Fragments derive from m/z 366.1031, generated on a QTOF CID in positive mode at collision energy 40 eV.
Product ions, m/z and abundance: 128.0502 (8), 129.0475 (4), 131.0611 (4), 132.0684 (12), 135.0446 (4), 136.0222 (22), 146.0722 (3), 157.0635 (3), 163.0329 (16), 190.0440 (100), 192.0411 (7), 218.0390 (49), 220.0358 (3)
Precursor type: [M+H]+. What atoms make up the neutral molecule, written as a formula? C18H15N5O2S. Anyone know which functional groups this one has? methoxy; thioether; benzene ring. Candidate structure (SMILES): COc1ccccc1-c1noc(CSc2nncn2-c2ccccc2)n1.
